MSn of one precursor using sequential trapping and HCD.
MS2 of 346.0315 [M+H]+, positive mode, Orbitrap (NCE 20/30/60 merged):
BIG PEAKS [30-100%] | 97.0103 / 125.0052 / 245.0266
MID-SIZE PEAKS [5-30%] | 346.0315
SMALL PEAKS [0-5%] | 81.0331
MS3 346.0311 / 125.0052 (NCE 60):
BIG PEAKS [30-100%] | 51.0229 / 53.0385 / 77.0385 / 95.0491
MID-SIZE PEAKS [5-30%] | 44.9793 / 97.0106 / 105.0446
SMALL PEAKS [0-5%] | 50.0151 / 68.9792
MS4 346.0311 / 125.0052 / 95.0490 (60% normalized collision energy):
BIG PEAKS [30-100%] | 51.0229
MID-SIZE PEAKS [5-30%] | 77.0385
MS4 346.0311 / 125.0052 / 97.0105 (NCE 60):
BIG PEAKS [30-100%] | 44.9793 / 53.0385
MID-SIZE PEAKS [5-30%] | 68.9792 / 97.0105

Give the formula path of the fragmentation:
C15H12N3O3S2+, minus C9H7N3O2S gives C6H5OS+, minus CO gives C5H5S+
Which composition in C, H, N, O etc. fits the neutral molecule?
C15H11N3O3S2
Elucidated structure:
O=C(Nc1nncs1)c1ccc(S(=O)(=O)c2ccccc2)cc1
